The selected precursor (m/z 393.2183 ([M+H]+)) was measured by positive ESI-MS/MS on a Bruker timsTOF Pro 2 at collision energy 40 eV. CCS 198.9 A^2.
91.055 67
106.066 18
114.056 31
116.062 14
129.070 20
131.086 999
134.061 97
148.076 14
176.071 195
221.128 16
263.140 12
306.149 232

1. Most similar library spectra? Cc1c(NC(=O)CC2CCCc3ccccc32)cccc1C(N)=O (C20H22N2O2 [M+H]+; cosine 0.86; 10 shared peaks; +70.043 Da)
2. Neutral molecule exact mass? 392.2100
3. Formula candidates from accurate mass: C14H29FN8O2S (-2.0 ppm), C24H28N2O3 (+2.6 ppm), C22H25FN6 (-3.7 ppm), C19H34FO5P (-4.5 ppm), C19H29ClN6O (+4.8 ppm); 63 CHNOPSFCl formulas within 10 ppm
4. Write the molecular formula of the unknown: C24H28N2O3
5. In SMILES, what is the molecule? Cc1c(NC(=O)CC2CCCc3ccccc32)cccc1C(=O)N1CCOCC1
6. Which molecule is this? N-[2-methyl-3-(morpholine-4-carbonyl)phenyl]-2-(1,2,3,4-tetrahydronaphthalen-1-yl)acetamide
